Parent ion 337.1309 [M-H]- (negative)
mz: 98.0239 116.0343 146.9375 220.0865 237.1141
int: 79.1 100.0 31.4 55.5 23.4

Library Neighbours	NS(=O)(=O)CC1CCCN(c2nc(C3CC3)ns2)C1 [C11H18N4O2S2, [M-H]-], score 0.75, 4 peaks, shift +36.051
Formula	C18H18N4O3
Precursor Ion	C18H17N4O3-
Rdbe	12
Class	Organoheterocyclic compounds / Imidazopyridines
Smiles	O=C(O)CCC(=O)N1CCc2[nH]cnc2C1c1cccc2[nH]ccc12
Instrument	Orbitrap ID-X
Collision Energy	NCE 30%
